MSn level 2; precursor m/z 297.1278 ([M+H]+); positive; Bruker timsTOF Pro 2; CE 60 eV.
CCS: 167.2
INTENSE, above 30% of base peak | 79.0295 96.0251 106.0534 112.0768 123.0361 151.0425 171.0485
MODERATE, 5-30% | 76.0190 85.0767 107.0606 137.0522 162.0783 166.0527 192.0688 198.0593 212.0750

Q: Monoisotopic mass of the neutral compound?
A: 296.1197
Q: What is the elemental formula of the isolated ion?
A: C12H15F2N6O+
Q: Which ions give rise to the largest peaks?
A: 212.0750 C8H8F2N5+; 198.0593 C7H6F2N5+; 171.0485 C6H5F2N4+; 166.0527 C6H5FN5+; 112.0768 C6H10NO+; 85.0767 C4H9N2+; 79.0295 C4H3N2+
Q: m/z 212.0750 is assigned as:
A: C8H8F2N5+
Q: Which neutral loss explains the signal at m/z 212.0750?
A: C4H7NO
Q: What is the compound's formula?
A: C12H14F2N6O
Q: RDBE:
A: 8
Q: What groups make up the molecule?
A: amide; aniline nitrogen; piperazine
Q: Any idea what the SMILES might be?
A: C(F)(F)c1nnc2ccc(N3CCN(C(C)=O)CC3)nn12
